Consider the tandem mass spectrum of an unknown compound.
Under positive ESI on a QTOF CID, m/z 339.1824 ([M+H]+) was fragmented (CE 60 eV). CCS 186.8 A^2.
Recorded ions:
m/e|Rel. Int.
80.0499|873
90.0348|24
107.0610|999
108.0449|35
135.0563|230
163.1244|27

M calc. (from [M+H]+): 339.1824 - 1.0073 = 338.1751 Da
38 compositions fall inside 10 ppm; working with C19H22N4O2 (+2.5 ppm; RDBE 11).
Fragment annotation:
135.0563 C7H7N2O+, loss of C12H16N2O
107.0610 C6H7N2+, loss of C13H16N2O2
Substructure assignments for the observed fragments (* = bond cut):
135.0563 *C(=O)c1cnn(*)c1C1CC1
107.0610 *c1cnn(*)c1C1CC1
We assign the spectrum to N-[(1,3-benzoxazol-2-yl)methyl]-5-cyclopropyl-1-(2-methylpropyl)-1H-pyrazole-4-carboxamide, formula C19H22N4O2, SMILES CC(C)Cn1ncc(C(=O)NCc2nc3ccccc3o2)c1C1CC1.
